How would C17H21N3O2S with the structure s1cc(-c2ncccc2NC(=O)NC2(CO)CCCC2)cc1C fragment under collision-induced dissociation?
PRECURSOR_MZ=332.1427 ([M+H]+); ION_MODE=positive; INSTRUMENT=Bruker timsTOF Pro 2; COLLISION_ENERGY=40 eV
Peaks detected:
(81.071 3), (146.085 2), (157.077 4), (158.084 4), (159.092 3), (184.064 2), (191.064 86), (199.033 20), (217.044 100)
